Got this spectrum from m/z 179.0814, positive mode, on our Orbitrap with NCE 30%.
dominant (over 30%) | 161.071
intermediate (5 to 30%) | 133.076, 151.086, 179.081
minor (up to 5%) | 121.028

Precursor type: [M+H]+. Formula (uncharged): C9H10N2O2. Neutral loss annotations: H2O (water) to 161.071; CO (carbon monoxide) to 151.086; CH2O2 (formic acid (or H2O + CO)) to 133.076. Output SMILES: c1(N)ncc2c(c1C(=O)O)CCC2.
